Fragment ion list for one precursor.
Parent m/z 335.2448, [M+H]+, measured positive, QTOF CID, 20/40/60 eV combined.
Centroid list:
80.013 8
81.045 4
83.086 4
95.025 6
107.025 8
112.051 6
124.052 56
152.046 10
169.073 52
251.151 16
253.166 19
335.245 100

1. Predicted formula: C18H30N4O2
2. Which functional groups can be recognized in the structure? amide, pyrazole
3. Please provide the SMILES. CC(NC(=O)c1cnn(CC(=O)NC2CCCCC2)c1)C(C)(C)C
